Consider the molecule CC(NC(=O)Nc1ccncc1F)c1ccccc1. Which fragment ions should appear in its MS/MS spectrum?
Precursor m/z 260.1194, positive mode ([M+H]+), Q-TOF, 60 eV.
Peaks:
66.034 3
72.025 4
77.039 3 C6H5+
79.054 3 C6H7+
86.041 7
93.046 5
96.025 22 C5H3FN+
105.071 3
113.052 100 C5H6FN2+
